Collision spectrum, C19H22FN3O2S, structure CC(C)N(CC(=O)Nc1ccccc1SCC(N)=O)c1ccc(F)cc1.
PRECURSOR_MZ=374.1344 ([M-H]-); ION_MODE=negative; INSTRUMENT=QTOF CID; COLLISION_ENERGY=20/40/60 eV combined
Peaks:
Major | 124.0232 [C6H6NS-] 150.0022 [C7H4NOS-] 331.1291 [C18H20FN2OS-] 374.1346 [C19H21FN3O2S-]
Moderate | 123.0151 [C6H5NS-] 134.0075 [C7H4NS-] 138.0378 [C7H8NS-] 164.0181 [C8H6NOS-] 178.0324 [C9H8NOS-] 181.0444 [C8H9N2OS-] 317.1125 [C17H18FN2OS-]
Minor | 136.0231 [C7H6NS-] 163.0334 [C8H7N2S-] 192.0823 251.1194 [C16H15N2O-] 273.0497 289.0815 [C15H14FN2OS-]
Ion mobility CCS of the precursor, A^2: 189.0
